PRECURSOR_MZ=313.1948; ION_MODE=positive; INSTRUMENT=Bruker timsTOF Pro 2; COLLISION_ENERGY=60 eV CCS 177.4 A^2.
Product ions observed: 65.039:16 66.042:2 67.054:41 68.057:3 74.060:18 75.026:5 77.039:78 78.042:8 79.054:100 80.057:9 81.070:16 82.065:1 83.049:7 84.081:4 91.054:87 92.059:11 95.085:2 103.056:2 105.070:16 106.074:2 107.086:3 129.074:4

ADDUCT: [M+H]+
FORMULA: C16H28N2O2S
SMILES: C(C)SC1CCC(NC(=O)NC2CCOC(C3CC3)C2)C1
